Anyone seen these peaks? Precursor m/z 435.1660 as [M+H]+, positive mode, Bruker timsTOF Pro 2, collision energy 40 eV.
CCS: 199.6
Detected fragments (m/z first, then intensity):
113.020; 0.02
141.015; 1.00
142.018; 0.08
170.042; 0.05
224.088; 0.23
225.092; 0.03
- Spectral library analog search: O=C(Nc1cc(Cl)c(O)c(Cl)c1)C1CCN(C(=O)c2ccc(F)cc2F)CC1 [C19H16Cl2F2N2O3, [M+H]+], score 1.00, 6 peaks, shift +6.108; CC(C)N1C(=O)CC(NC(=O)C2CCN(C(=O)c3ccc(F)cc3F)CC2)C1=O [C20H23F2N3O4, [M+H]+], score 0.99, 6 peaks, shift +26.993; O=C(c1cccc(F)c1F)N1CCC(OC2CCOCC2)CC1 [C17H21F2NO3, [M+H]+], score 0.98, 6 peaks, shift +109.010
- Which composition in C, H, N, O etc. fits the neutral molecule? C23H25ClF2N2O2
- Deduced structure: c1cc(Cl)c(CC)c(NC(=O)C2CCN(C(=O)c3ccc(F)cc3F)CC2)c1CC
